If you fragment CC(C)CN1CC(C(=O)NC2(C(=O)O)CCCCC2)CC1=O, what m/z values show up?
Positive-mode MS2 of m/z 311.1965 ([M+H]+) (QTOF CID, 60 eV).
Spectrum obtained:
strong (>30%): 98.0970 84.0445 81.0699
medium (5-30%): 86.0967 79.0547
weak (<5%): 77.0389
CCS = 177.2
